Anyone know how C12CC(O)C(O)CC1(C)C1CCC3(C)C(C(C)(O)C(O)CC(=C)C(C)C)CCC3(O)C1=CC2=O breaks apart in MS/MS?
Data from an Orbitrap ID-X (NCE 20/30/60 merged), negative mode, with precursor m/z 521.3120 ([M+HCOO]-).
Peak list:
strong (>30%): 521.310 44.998
medium (5-30%): 475.304 391.212
weak (<5%): 457.292 319.190
